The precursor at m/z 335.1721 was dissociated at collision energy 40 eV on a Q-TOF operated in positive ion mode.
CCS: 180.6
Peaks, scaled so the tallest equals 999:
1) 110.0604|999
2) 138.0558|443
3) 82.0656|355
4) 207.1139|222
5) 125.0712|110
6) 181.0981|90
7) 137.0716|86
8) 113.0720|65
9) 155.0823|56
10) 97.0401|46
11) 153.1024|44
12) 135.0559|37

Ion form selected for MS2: [M+H]+. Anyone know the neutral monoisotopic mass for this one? 334.1641. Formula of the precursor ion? C16H23N4O4+. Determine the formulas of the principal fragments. 207.1139 C11H15N2O2+; 181.0981 C9H13N2O2+; 138.0558 C7H8NO2+; 137.0716 C7H9N2O+; 125.0712 C6H9N2O+; 113.0720 C5H9N2O+; 110.0604 C6H8NO+; 82.0656 C5H8N+. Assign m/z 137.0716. C7H9N2O+. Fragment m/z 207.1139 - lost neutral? C5H8N2O2. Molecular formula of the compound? C16H22N4O4. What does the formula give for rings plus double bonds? 8. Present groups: amide; pyrazole. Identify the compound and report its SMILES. CCc1nc(C)c(C(=O)NC2COCC2Oc2cnn(CC)c2)o1.
